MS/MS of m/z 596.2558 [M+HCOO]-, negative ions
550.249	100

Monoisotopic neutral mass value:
551.2583
Formula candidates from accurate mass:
C31H39Cl2N5 (-1.2 ppm), C26H36ClF2N7O2 (-2.0 ppm), C21H33F4N9O4 (-2.8 ppm); 161 CHNOPSFCl formulas within 5 ppm
Which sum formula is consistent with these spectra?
C31H39Cl2N5
Main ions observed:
550.249 C31H38Cl2N5-
Predicted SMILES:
CN(CCCCCCNc1ccnc2cc(Cl)ccc12)CCCCCCNc1ccnc2cc(Cl)ccc12
Which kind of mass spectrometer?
Orbitrap ID-X
CE:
NCE 15%
